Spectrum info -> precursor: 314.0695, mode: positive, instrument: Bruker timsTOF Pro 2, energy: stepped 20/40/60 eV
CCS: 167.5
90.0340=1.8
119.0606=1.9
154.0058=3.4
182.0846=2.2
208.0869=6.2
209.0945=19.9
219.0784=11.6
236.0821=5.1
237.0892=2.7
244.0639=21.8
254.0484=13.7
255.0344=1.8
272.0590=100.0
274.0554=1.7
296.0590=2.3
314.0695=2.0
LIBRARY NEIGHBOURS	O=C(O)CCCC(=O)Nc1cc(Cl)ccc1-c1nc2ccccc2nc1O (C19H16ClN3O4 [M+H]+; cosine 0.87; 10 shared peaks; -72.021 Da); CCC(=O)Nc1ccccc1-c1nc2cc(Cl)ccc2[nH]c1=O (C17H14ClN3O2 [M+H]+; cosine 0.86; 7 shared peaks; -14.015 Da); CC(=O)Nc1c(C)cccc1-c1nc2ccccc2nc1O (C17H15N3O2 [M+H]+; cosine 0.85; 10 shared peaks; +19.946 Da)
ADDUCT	[M+H]+
CANDIDATE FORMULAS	C9H17ClF4NO2P (+0.2 ppm), C16H12ClN3O2 (+1.3 ppm), C12H10F3N5S (+4.2 ppm); 64 CHNOPSFCl formulas within 10 ppm
FORMULA	C16H12ClN3O2
NEUTRAL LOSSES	C2H2O (ketene) to 272.0590
SMILES	CC(=O)Nc1cc(Cl)ccc1-c1nc2ccccc2nc1O
NAME	N-[5-chloro-2-(3-hydroxyquinoxalin-2-yl)phenyl]acetamide
